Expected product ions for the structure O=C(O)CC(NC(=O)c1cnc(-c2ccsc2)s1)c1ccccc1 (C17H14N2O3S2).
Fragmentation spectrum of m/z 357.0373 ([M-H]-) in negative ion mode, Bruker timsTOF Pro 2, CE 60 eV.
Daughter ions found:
# Intermediate (5-30%)
103.0557 [C8H7-]; 103.0588
# Dominant (above 30% of base peak)
165.9755
CCS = 189.9
